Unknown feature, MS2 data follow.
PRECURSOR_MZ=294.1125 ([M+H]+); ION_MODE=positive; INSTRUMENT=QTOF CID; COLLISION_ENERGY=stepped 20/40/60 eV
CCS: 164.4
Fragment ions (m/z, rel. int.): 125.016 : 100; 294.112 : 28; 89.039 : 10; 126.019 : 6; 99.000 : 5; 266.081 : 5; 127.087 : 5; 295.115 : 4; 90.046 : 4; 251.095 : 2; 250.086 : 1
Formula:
C13H16ClN5O
Resolved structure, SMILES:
Clc1cccc(Cn2nnnc2N2CCCOCC2)c1
